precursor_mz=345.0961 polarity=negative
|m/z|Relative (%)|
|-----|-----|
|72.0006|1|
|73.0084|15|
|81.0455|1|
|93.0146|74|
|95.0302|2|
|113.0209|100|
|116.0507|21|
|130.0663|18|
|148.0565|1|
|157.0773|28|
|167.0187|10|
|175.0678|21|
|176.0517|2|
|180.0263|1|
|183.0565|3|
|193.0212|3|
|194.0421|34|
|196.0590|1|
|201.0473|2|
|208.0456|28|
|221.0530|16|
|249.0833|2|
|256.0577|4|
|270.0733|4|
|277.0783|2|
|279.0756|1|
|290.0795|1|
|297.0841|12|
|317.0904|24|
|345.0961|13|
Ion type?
[M-H]-
Composition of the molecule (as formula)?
C17H13F3N4O
Exercise: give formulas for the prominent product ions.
157.0773 C10H9N2-; 113.0209 C6H3F2-; 93.0146 C6H2F-
What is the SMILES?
Cc1c(NC(=O)c2cc(F)cc(F)c2)nnn1Cc1ccccc1F
What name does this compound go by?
3,5-difluoro-N-{1-[(2-fluorophenyl)methyl]-5-methyl-1H-1,2,3-triazol-4-yl}benzamide
Instrument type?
Bruker timsTOF Pro 2
Energy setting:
stepped 20/40/60 eV
Collision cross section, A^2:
181.6
